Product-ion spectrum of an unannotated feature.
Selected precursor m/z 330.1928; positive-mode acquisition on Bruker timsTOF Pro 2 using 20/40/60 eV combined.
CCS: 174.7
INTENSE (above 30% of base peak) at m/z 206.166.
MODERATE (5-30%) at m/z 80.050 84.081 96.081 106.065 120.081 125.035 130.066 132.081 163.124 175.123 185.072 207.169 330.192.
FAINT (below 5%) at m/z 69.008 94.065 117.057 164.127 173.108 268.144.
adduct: [M+H]+
precursor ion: C17H24N5O2+
fragments: 206.166 C12H20N3+; 185.072 C11H9N2O+; 175.123 C11H15N2+; 163.124 C10H15N2+; 125.035 C5H5N2O2+; 120.081 C8H10N+; 84.081 C5H10N+; 80.050 C5H6N+
formula: C17H23N5O2
smiles: Cc1conc1NC(=O)N(C)CC1CCN(C)C1c1cccnc1
